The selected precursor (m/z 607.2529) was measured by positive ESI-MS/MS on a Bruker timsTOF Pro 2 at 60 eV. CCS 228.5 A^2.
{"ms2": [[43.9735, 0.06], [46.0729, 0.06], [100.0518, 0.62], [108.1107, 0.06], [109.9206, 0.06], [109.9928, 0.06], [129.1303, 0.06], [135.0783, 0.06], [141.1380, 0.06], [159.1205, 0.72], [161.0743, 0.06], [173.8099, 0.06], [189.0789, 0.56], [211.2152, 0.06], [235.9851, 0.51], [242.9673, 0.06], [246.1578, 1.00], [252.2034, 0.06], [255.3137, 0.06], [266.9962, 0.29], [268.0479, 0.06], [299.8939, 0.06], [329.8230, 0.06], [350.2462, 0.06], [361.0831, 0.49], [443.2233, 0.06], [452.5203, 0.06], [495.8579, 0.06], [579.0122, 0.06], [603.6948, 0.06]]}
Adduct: [2M+Na]+
Neutral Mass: 292.1324
Formula: C17H16N4O
Fragments: 268.0479 C15H7N3NaO+
Name: N-[1-(3-cyanophenyl)cyclopropyl]-3-(pyrazin-2-yl)propanamide
Smiles: N#Cc1cccc(C2(NC(=O)CCc3cnccn3)CC2)c1
